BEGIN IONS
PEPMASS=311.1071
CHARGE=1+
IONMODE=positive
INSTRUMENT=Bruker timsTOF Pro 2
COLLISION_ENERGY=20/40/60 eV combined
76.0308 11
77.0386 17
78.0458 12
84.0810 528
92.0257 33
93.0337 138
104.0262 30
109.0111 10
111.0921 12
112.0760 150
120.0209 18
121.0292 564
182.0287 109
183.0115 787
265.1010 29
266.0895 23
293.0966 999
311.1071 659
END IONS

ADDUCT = [M+H]+
FORMULA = C14H18N2O4S
RDBE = 7
GROUPS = amide; lactam; benzene ring
SMILES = CS(=O)(=O)c1ccc(C(=O)NC2CCCCNC2=O)cc1
